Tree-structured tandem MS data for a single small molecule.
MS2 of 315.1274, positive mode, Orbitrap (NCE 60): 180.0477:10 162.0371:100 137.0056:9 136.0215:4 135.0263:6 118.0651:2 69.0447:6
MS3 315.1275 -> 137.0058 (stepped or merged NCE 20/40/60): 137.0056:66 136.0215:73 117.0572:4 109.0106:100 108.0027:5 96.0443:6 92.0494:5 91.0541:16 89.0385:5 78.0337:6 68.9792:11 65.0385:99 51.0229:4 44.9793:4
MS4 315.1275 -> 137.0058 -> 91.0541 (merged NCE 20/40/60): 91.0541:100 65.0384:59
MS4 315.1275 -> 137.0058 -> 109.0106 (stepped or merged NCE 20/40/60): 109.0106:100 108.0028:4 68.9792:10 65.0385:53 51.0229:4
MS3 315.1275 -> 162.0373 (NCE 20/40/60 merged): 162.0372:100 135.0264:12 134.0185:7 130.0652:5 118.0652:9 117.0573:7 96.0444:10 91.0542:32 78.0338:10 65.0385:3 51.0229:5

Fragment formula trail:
C16H19N4OS+ -(C9H14N4)-> C7H5OS+ -(CO)-> C6H5S+
C16H19N4OS+ -(C7H11N3O)-> C9H8NS+
Q: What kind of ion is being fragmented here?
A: [M+H]+
Q: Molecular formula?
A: C16H18N4OS
Q: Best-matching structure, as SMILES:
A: c1ccn(C(CC(=O)NCCn2ccnc2)c2ccsc2)c1
Q: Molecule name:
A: EiM08-39310
